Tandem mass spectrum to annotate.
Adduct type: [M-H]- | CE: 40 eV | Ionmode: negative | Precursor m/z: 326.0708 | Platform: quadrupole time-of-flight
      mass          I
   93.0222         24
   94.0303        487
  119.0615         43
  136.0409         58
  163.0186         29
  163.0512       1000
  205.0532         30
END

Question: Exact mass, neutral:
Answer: 327.0775
Question: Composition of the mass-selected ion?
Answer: C17H13ClN3O2-
Question: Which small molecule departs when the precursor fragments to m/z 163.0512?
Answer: C9H6ClN
Question: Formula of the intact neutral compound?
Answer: C17H14ClN3O2
Question: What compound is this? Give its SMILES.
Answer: O=C(c1cccnc1O)N1CCn2c(cc3ccc(Cl)cc32)C1
